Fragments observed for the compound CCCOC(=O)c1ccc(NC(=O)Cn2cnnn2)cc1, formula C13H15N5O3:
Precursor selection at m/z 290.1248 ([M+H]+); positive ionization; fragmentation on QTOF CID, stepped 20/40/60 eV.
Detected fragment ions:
m/z  Intensität
106.066  26
120.045  33
145.038  38
150.057  48
163.051  93
174.066  35
192.078  100
202.061  28
